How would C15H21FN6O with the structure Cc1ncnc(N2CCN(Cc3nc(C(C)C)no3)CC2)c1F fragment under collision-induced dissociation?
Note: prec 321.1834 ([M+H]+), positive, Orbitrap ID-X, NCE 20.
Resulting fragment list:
150.1273 124
154.0773 42
158.0597 66
158.1172 71
164.1180 35
200.0738 26
209.1198 999
321.1819 765
